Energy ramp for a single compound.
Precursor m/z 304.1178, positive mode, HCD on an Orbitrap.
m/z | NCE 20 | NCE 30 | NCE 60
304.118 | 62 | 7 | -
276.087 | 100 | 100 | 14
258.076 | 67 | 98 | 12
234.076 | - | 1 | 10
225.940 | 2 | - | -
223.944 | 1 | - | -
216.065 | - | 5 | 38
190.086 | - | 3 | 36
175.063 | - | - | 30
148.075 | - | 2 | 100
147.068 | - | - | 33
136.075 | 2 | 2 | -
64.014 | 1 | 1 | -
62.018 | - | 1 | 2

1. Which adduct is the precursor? [M+H]+
2. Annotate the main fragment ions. 276.087 C14H14NO5+; 258.076 C14H12NO4+; 216.065 C12H10NO3+; 190.086 C11H12NO2+
3. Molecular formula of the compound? C16H17NO5
4. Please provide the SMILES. CCOC(=O)c1c(O)cc(=O)n(-c2ccc(OC)cc2)c1C
